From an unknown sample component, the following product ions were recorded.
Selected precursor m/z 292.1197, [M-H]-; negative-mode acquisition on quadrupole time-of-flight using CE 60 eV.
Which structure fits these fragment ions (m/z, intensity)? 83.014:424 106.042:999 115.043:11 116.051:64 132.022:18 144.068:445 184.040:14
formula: C15H19NO5
smiles: COc1ccccc1CC(=O)N1CCOCC1CC(=O)O
name: 2-{4-[2-(2-methoxyphenyl)acetyl]morpholin-3-yl}acetic acid
